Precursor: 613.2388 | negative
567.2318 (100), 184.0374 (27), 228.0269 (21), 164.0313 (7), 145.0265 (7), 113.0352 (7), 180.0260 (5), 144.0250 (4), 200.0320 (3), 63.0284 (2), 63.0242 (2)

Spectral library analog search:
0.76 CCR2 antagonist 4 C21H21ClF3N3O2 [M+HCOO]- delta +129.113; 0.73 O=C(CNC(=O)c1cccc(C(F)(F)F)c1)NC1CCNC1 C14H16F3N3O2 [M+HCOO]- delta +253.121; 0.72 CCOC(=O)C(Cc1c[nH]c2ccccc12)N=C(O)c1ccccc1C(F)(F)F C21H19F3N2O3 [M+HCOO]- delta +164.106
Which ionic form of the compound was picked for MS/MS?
[M+HCOO]-
Formula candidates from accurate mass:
C19H44Cl2FN8O2PS (-0.1 ppm), C27H36N8O2S2 (+0.6 ppm), C29H31F3N6O3 (-0.7 ppm), C18H34ClF5N10O3 (-3.2 ppm); 247 CHNOPSFCl formulas within 5 ppm
Predicted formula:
C29H31F3N6O3
For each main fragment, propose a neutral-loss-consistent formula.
567.2318 C29H30F3N6O3-; 113.0352 C4H5N2O2-
Into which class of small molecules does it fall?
Benzoic acids and derivatives
Assigned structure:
O=C(NCC(=O)N1CCC(NC2CCC(O)(c3ccc(-c4ncccn4)cn3)CC2)C1)c1cccc(C(F)(F)F)c1
MS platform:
Orbitrap ID-X
Energy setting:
merged NCE 15/20/60
